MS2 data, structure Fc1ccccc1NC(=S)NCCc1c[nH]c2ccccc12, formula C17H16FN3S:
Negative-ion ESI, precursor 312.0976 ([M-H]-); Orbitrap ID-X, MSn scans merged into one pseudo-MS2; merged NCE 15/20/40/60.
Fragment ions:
41.0143 14
57.9753 9 CNS-
64.0192 6
110.0407 8 C6H5FN-
115.0302 22
117.0459 9
135.0362 100
149.0178 29 C7H5N2S-
159.0926 20 C10H11N2-
278.1091 4
292.0913 10 C17H14N3S-
312.0968 5 C17H15FN3S-
